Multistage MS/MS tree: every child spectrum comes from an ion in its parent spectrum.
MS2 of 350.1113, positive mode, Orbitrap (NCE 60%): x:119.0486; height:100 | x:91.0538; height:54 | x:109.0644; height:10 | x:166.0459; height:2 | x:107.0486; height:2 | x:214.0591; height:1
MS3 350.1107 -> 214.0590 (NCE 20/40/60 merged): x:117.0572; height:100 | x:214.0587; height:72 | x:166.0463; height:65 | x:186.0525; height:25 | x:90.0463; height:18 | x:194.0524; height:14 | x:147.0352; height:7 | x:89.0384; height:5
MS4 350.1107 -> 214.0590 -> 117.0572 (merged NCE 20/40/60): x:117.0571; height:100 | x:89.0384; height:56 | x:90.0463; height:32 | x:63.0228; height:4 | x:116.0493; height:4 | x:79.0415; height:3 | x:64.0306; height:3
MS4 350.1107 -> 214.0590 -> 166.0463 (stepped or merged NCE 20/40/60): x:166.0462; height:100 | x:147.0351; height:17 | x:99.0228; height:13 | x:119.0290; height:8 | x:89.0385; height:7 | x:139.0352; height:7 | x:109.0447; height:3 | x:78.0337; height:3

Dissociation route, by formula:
C17H15F3N3O2+ -(C8H8O2)-> C9H7F3N3+ -(CF3N2)-> C8H7N+
C17H15F3N3O2+ -(C8H8O2)-> C9H7F3N3+ -(FHN2)-> C9H6F2N+
ADDUCT	[M+H]+
FORMULA	C17H14F3N3O2
SMILES	Cc1cccc(C(=O)N2N=C(c3ccncc3)CC2(O)C(F)(F)F)c1
